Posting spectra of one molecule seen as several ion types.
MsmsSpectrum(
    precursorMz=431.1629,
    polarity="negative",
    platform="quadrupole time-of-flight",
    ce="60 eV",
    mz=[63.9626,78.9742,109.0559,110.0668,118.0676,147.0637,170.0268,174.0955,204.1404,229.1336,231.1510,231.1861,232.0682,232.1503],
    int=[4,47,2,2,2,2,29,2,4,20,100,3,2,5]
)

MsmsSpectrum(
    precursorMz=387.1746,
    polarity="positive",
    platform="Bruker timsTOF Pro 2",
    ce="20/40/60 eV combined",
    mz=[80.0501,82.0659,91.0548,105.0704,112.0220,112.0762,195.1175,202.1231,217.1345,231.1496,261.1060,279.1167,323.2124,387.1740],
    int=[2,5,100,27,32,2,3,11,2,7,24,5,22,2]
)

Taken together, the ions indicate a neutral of 386.1647 from 431.1629 as [M+HCOO]-; 386.1673 from 387.1746 as [M+H]+.
Neutral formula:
C21H26N2O3S
Note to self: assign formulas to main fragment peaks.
from the [M+H]+ precursor, 261.1060 C14H17N2OS+; 202.1231 C13H16NO+; 112.0220 C5H6NS+; 105.0704 C8H9+; 91.0548 C7H7+
Connectivity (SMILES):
Cc1ccc(CNC(=O)C2CCN(S(=O)(=O)Cc3ccccc3)CC2)cc1
